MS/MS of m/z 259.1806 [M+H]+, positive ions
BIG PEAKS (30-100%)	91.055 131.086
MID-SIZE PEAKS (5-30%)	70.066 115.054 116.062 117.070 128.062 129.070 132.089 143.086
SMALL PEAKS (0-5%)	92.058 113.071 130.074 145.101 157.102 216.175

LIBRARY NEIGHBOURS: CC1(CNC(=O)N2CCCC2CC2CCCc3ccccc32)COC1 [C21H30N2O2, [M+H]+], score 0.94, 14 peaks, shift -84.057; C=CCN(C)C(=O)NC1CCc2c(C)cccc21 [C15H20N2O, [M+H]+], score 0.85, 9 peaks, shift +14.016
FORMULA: C16H22N2O
PRECURSOR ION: C16H23N2O+
FRAGMENTS: 131.086 C10H11+; 129.070 C10H9+; 128.062 C10H8+; 117.070 C9H9+; 116.062 C9H8+; 115.054 C9H7+; 91.055 C7H7+; 70.066 C4H8N+
GROUPS: urea; benzene ring; pyrrolidine
SMILES: c1cccc2c1CCCC2CC1CCCN1C(N)=O
INSTRUMENT: Bruker timsTOF Pro 2
COLLISION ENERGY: 40 eV
CCS: 160.9
